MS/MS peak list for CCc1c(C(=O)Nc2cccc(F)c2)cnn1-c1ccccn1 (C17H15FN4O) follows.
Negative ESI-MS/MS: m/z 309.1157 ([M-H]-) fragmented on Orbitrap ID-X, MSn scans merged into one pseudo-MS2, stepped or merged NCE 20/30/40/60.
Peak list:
mz,intensity
110.041,100
93.046,27
172.088,25
90.035,23
198.067,18
78.035,11
309.116,11
50.003,9
121.041,4
40.019,4
65.998,4
183.044,4
142.041,2
117.046,2
66.035,2
